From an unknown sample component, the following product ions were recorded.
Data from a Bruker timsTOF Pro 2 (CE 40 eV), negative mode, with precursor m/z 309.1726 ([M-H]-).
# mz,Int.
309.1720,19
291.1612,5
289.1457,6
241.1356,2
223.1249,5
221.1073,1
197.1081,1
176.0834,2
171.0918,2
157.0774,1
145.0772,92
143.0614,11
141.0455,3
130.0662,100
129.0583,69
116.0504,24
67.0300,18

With [M-H]- as the ion type, we get M = 309.1726 + 1.0073 = 310.1799.
Elemental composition C18H22N4O (+1.7 ppm, RDBE 10), picked from 23 formulas within 10 ppm.
Going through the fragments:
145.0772 C9H9N2-, loss of C9H12N2O
130.0662 C9H8N-, loss of C9H13N3O
129.0583 C9H7N-, loss of C9H14N3O
116.0504 C8H6N-, loss of C10H15N3O
67.0300 C3H3N2-, loss of C15H18N2O
Likely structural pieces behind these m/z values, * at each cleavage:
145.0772 *NCc1cccc2cc[nH]c12
130.0662 *Cc1cccc2cc[nH]c12
129.0583 *Cc1cccc2cc[nH]c12
116.0504 *c1cccc2cc[nH]c12
Solution: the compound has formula C18H22N4O and SMILES OC1CC(Cn2cccn2)CC1NCc1cccc2cc[nH]c12.
